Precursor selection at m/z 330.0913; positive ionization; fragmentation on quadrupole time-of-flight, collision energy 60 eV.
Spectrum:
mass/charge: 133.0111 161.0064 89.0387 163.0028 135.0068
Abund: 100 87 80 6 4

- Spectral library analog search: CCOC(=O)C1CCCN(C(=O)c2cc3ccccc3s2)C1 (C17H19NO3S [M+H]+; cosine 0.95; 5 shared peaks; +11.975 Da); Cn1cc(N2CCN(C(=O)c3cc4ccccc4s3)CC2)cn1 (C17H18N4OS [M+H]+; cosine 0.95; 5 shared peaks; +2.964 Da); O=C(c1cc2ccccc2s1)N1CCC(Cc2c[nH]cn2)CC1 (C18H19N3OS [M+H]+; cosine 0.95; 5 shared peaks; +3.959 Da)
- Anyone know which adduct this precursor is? [M+H]+
- Neutral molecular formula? C16H15N3O3S
- Which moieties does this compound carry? amide, benzene ring, morpholine, thiophene
- SMILES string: Cc1nnc(C2COCCN2C(=O)c2cc3ccccc3s2)o1
